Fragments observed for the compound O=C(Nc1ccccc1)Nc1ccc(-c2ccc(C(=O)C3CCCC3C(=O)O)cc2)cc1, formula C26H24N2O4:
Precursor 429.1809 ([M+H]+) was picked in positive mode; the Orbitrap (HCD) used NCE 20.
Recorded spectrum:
# m/z | Intensität | Zuordnung
94.0646 | 313 | C6H8N+
196.0751 | 38 | C13H10NO+
310.1437 | 73 | C19H20NO3+
315.1138 | 23 | C20H15N2O2+
429.1808 | 999 | C26H25N2O4+
